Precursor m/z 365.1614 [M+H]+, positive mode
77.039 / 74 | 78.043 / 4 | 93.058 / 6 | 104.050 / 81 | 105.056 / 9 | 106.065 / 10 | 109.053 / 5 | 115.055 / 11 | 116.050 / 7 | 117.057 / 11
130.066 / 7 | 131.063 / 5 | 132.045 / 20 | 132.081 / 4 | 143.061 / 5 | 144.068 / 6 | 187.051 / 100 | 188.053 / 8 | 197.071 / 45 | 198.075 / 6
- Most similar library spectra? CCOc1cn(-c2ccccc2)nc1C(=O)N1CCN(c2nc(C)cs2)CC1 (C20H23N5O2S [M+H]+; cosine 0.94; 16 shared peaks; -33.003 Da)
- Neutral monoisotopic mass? 364.1535
- Neutral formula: C20H20N4O3
- Characteristic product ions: 77.039 = phenyl
- Write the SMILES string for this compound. CCOc1cn(-c2ccccc2)nc1C(=O)N1CCOc2ncc(C)cc21
- Instrument: Bruker timsTOF Pro 2
- Which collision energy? 60 eV
- CCS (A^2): 194.2
